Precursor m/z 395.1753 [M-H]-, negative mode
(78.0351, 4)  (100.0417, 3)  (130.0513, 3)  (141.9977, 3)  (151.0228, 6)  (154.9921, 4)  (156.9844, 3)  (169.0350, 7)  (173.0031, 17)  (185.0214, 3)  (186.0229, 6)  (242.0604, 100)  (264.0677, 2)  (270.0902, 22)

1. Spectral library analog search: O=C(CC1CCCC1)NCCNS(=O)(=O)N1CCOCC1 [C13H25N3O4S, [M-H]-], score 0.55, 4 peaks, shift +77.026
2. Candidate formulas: C16H30FN2O6P (+0.1 ppm), C13H26ClF5N6 (-0.5 ppm), C18H28N4O4S (-1.4 ppm), C18H25F5N2O2 (-2.6 ppm); 95 CHNOPSFCl formulas within 10 ppm
3. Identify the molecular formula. C18H28N4O4S
4. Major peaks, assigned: 270.0902 C11H16N3O3S-, 242.0604 C9H12N3O3S-, 173.0031 C5H5N2O3S-
5. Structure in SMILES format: CCOc1ccncc1S(=O)(=O)N1CCN(C(=O)NC2CCCCC2)CC1
6. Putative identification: N-cyclohexyl-4-[(4-ethoxypyridin-3-yl)sulfonyl]piperazine-1-carboxamide
7. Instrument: Bruker timsTOF Pro 2
8. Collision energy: 40 eV
9. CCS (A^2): 190.2
